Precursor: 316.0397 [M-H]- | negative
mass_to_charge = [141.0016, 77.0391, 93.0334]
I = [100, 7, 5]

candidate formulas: C14H11N3O4S (-0.2 ppm), C16H12ClNO4 (+4.7 ppm), C14H14ClF2NOS (+5.4 ppm), C10H13ClN5O3P (+8.0 ppm), C14H11F4NOS (-8.7 ppm); 73 CHNOPSFCl formulas within 10 ppm
formula: C14H11N3O4S
precursor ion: C14H10N3O4S-
fragments: 141.0016 C6H5O2S-, 77.0391 C6H5-
smiles: O=C(O)c1n[nH]c2ccc(NS(=O)(=O)c3ccccc3)cc12
instrument: Bruker timsTOF Pro 2
collision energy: 40 eV
ccs: 173.9
